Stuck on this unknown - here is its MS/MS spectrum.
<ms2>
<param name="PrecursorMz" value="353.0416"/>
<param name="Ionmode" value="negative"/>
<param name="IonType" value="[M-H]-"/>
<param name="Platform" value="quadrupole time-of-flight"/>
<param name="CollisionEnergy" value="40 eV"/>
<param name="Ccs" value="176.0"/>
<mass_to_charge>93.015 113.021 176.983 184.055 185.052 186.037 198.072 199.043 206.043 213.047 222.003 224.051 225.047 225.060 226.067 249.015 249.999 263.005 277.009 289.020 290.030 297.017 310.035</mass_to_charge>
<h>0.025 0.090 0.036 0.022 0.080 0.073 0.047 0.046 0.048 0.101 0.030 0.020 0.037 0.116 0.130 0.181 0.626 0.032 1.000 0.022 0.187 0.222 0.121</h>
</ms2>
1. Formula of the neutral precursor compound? C15H12F2N2O4S
2. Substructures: lactam, aniline nitrogen, sulfonamide, benzene ring, aryl fluoride
3. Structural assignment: CC1Oc2ccc(NS(=O)(=O)c3ccc(F)cc3F)cc2NC1=O
